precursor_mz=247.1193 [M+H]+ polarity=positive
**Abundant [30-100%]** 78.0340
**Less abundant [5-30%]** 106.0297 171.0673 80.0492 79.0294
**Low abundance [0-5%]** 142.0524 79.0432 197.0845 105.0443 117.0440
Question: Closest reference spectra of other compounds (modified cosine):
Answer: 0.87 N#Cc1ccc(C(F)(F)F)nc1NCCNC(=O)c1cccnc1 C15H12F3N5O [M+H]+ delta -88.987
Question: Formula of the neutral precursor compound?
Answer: C12H14N4O2
Question: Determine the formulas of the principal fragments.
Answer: 171.0673 C9H7N4+; 106.0297 C6H4NO+; 78.0340 C5H4N+
Question: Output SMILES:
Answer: COCCn1ccc(NC(=O)c2cccnc2)n1
Question: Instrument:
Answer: Bruker timsTOF Pro 2
Question: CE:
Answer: 60 eV
Question: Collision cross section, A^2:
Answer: 154.6
